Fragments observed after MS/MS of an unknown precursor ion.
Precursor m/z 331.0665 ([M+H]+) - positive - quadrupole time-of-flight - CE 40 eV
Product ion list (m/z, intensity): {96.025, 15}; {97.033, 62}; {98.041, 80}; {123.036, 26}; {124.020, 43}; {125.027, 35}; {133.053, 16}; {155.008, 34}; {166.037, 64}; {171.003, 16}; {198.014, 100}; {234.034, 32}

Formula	C15H11FN4O2S
Smiles	COc1cccc(-c2nsc(NC(=O)c3ccncc3F)n2)c1
